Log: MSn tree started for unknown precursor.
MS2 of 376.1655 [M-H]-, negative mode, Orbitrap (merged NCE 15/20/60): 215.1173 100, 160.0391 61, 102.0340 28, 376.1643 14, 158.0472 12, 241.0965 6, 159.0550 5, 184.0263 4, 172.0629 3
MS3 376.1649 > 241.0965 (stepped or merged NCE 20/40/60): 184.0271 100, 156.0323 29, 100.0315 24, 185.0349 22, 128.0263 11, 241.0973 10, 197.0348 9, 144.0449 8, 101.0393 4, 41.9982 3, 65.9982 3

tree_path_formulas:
C22H22N3O3- -(C8H9NO)-> C14H13N2O2-
{"formula": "C22H23N3O3", "smiles": "CC(C)Cn1nc(CC(=O)NCC(=O)c2ccccc2)c2ccccc2c1=O", "name": "EiM08-38448"}
